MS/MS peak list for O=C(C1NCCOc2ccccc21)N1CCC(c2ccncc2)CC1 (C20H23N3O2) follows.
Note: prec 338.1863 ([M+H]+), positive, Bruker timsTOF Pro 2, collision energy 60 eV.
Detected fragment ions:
77.0393	6
91.0548	11
103.0546	13
120.0449	9
120.0814	7
121.0652	11
131.0496	19
148.0761	100
